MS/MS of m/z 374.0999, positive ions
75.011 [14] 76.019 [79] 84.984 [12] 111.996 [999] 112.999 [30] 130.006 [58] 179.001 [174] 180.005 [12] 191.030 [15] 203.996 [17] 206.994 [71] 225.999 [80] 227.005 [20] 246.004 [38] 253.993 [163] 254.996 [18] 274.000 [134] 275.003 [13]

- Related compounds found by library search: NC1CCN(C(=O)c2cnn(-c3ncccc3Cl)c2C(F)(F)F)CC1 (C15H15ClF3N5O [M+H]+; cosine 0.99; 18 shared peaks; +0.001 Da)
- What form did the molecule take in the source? [M+H]+
- What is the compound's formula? C15H15ClF3N5O
- Any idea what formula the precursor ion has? C15H16ClF3N5O+
- Fragmentation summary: 274.000 C10H4ClF3N3O+, 253.993 C10H3ClF2N3O+, 246.004 C9H4ClF3N3+
- Notes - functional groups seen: amide, secondary amine, pyridine, pyrazole, trifluoromethyl, aryl chloride
- Enter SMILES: O=C(c1cnn(-c2ncccc2Cl)c1C(F)(F)F)N1CCCNCC1
- Instrument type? Bruker timsTOF Pro 2
- Which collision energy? 60 eV
- CCS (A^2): 180.5
